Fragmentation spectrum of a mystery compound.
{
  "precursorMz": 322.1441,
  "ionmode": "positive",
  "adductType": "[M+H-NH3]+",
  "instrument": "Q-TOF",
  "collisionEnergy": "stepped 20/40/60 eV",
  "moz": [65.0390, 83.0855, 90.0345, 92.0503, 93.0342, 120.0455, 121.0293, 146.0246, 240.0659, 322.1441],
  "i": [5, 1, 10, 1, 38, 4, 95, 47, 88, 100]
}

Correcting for [M+H-NH3]+, the parent compound comes out at 322.1441 + 16.0193 = 338.1634 Da.
For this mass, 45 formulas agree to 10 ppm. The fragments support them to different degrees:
C20H22N2O3 +1.0 ppm, 100%
C15H23ClN6O +3.5 ppm, 100%
C14H23N6O2P +4.0 ppm, 100%
C13H19FN8O2 +5.5 ppm, 100%
Tied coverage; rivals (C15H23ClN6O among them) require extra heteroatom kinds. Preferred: C20H22N2O3, +1.0 ppm, RDBE 11.
Here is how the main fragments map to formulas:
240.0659 C14H10NO3+, loss of C6H10
146.0246 C8H4NO2+, loss of C12H16O
121.0293 C7H5O2+, loss of C13H15NO
120.0455 C7H6NO+, loss of C13H14O2
93.0342 C6H5O+, loss of C14H15NO2
90.0345 C6H4N+, loss of C14H16O3
65.0390 C5H5+, loss of C15H15NO3
For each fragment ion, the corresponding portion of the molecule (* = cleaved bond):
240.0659 *Oc1cccc(C(=O)Nc2ccccc2C(*)=O)c1
146.0246 *C(=O)Nc1ccccc1C(*)=O
121.0293 *Oc1cccc(C(*)=O)c1
120.0455 *c1ccccc1C(N)=O
Formula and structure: C20H22N2O3; NC(=O)c1ccccc1NC(=O)c1cccc(OC2CCCCC2)c1
Isomeric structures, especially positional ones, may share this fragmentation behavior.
